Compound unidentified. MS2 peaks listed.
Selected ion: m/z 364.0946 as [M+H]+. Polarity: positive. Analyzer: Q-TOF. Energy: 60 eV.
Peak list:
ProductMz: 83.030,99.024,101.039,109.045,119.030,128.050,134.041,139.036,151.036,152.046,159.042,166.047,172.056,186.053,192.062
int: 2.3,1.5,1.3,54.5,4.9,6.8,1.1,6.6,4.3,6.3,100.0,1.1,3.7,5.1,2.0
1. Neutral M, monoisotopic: 363.0864
2. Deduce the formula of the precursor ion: C14H17F3N3O3S+
3. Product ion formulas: 159.042 C8H6F3+, 109.045 C7H6F+
4. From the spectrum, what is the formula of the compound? C14H16F3N3O3S
5. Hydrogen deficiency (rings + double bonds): 7
6. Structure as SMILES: CCCn1c(CO)nnc1S(=O)(=O)Cc1ccccc1C(F)(F)F
